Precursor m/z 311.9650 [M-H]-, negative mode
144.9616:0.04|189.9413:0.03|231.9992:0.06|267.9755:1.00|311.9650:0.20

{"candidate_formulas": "C10H5FN3O4PS (+0.1 ppm), C9H7ClF3N3S2 (+0.2 ppm), C13H9Cl2NO2S (-2.6 ppm), C7H6F2N3O5PS (-3.5 ppm), C8H6ClF2N3O4S (-4.1 ppm); 31 CHNOPSFCl formulas within 5 ppm", "formula": "C13H9Cl2NO2S", "groups": "carboxylic acid; thioether; benzene ring; pyridine; aryl chloride", "smiles": "O=C(O)c1cccnc1SCc1ccc(Cl)cc1Cl", "name": "2-[(2,4-dichlorobenzyl)sulfanyl]nicotinic acid", "instrument": "Orbitrap ID-X, MSn scans merged into one pseudo-MS2", "collision_energy": "stepped or merged NCE 15/20/40/60"}
